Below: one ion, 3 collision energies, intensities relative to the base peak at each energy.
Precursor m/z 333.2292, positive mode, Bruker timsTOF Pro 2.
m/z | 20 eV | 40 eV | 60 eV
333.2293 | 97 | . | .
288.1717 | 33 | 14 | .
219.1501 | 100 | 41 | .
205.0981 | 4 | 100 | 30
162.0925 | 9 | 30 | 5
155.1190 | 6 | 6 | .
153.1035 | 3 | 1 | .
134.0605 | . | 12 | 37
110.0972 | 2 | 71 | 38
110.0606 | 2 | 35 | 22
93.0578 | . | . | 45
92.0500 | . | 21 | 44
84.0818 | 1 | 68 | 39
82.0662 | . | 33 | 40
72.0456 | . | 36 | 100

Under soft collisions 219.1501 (C13H19N2O+) leads; under hard collisions 72.0456 (C3H6NO+) leads.
Question: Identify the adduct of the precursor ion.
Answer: [M+H]+
Question: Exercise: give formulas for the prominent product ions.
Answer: 288.1717 C16H22N3O2+, 219.1501 C13H19N2O+, 162.0925 C10H12NO+, 134.0605 C8H8NO+, 110.0972 C7H12N+, 110.0606 C6H8NO+, 93.0578 C6H7N+, 92.0500 C6H6N+
Question: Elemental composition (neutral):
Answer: C18H28N4O2
Question: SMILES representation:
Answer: CN(C)C(=O)N1CCC(NC2CCCOC2c2ccncc2)CC1
